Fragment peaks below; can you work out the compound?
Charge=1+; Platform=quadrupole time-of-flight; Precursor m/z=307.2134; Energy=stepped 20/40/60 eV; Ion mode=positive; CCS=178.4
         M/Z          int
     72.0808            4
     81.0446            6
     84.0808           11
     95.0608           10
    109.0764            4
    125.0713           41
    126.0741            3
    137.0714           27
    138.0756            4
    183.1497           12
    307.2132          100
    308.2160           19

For [M+H]+ the neutral molecule weighs 307.2134 - 1.0073 = 306.2061.
Formula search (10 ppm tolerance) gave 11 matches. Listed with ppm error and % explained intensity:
C9H26N10S -0.5 ppm, 24%
C16H26N4O2 +1.8 ppm, 81%
C13H27FN4O3 -1.9 ppm, 19%
C9H23FN10O +6.8 ppm, 53%
C14H25F3N4 +9.8 ppm, 24%
Fragment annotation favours C16H26N4O2, with a +1.8 ppm error and RDBE of 6.
Fragment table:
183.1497 C10H19N2O+, loss of C6H8N2O
137.0714 C7H9N2O+, loss of C9H18N2O
125.0713 C6H9N2O+, loss of C10H18N2O
95.0608 C5H7N2+, loss of C11H20N2O2
84.0808 C5H10N+, loss of C11H17N3O2
Product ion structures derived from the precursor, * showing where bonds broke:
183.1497 *CN1CC(=O)N(C(C)C)C(C)(C)C1
137.0714 *Cc1cnc2n1CCOC2
125.0713 *c1cnc2n1CCOC2
Output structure CC(C)N1C(=O)CN(Cc2cnc3n2CCOC3)CC1(C)C, formula C16H26N4O2.
